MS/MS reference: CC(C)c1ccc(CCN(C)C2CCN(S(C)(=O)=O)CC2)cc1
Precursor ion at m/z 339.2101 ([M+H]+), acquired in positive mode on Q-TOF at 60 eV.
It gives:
84.081  1.000 (C5H10N+)
91.055  0.528 (C7H7+)
103.055  0.153 (C8H7+)
105.070  0.686 (C8H9+)
117.070  0.317 (C9H9+)
119.086  0.402 (C9H11+)
132.094  0.155 (C10H12+)
147.117  0.144 (C11H15+)
Collision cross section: 181.7
